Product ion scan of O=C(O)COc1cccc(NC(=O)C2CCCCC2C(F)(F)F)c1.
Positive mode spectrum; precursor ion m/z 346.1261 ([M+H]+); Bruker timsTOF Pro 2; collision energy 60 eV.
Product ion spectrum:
Tall [>30%]: 91.055 92.051 104.050 109.046 111.061 122.061 131.067 [C7H9F2+] | Medium [5-30%]: 77.039 [C6H5+] 78.034 [C5H4N+] 83.030 85.045 [C5H6F+] 94.066 [C6H8N+] 95.030 103.036 [C5H5F2+] | Short [<5%]: 96.037 [C6H5F+] 123.043 [C5H6F3+]
